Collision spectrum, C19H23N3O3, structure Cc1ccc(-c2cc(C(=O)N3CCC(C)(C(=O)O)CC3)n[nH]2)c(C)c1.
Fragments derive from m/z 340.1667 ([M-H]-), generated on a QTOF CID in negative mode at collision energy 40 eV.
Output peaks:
m/z: 296.178 171.093 142.088 294.162 130.067 165.103 340.167 199.087
RelativeIntensity: 100 21 10 8 7 7 4 3
label: [C18H22N3O-] [C11H11N2-] [C7H12NO2-] [C18H20N3O-] - - [C19H22N3O3-] [C12H11N2O-]
CCS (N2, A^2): 190.8
